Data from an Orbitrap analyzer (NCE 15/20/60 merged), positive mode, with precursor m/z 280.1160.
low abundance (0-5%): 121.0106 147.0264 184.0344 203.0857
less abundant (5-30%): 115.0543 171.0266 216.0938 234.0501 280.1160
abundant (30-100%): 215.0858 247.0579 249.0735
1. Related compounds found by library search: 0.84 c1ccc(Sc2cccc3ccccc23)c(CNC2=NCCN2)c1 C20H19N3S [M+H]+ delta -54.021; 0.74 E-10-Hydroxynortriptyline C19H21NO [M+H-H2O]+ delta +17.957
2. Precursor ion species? [M+H]+
3. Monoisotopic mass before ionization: 279.1082
4. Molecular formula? C18H17NS
5. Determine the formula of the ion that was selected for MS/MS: C18H18NS+
6. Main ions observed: 249.0735 C17H13S+; 247.0579 C17H11S+; 234.0501 C16H10S+; 121.0106 C7H5S+
7. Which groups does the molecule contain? secondary amine; benzene ring
8. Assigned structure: CNCc1ccccc1Sc1cccc2ccccc12
9. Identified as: IFN alpha-IFNAR-IN-1
